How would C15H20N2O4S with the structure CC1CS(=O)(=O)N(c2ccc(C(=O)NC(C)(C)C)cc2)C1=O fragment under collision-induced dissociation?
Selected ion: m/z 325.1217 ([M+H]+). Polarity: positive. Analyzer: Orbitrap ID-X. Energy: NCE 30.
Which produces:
**abundant (> 30 %)** 269.0589
**less abundant (5–30 %)** 226.0531, 252.0324
